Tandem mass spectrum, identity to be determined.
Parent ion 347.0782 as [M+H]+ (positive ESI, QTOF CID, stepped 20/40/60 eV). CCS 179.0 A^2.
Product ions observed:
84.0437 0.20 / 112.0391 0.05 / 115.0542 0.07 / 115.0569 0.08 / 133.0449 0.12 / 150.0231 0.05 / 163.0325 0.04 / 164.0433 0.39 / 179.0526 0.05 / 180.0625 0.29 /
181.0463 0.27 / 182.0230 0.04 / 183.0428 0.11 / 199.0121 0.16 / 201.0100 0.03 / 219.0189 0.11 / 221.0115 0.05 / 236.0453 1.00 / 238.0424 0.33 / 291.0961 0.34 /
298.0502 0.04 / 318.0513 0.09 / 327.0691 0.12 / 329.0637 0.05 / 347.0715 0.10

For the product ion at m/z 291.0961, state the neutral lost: ClFH2. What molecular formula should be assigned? C15H14ClF3N2O2. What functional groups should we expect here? amide; lactam; benzene ring; trifluoromethyl; aryl chloride. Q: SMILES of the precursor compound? O=C1CC(C(=O)NC2(c3cc(C(F)(F)F)ccc3Cl)CC2)CN1.
